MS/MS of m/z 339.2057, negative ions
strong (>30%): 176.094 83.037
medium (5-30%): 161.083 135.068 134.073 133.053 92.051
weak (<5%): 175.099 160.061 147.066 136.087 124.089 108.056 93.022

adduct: [M-H]-
neutral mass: 340.2124
candidate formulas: C19H27F3N2 (+1.0 ppm), C17H24N8 (+1.7 ppm), C16H29ClN6 (-3.7 ppm), C21H28N2O2 (-6.2 ppm), C12H30FN6O2P (-6.5 ppm); 27 CHNOPSFCl formulas within 10 ppm
formula: C17H24N8
precursor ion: C17H23N8-
fragments: 176.094 C8H10N5-; 161.083 C8H9N4-; 135.068 C6H7N4-; 134.073 C7H8N3-; 133.053 C6H5N4-
groups: pyrimidine
smiles: CCCc1cc(NC2CCc3nc(C(C)C)nn3C2)n2ncnc2n1
instrument: Bruker timsTOF Pro 2
collision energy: 60 eV
ccs: 195.5
